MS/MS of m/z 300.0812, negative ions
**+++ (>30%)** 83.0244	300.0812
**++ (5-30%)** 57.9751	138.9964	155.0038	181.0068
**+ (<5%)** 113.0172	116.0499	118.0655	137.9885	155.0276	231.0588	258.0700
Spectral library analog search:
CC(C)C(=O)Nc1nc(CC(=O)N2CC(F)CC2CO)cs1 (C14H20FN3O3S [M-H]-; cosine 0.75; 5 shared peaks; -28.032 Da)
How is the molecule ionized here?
[M-H]-
Which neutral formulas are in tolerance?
C15H15N3O2S (-0.1 ppm), C13H17FNO4P (+1.8 ppm), C8H15N9S2 (-2.3 ppm), C11H18ClF2NO4 (-2.5 ppm), C12H16FN3O3S (-3.9 ppm); 21 CHNOPSFCl formulas within 5 ppm
Molecular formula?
C15H15N3O2S
What's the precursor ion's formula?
C15H14N3O2S-
Can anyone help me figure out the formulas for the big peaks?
181.0068 C7H5N2O2S-, 138.9964 C5H3N2OS-, 116.0499 C8H6N-
Q: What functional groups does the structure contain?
amide; benzene ring; thiazole
Structure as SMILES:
CC(=O)Nc1nc(CC(=O)N2CCc3ccccc32)cs1
Instrument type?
Orbitrap ID-X
Which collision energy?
merged NCE 20/45/60
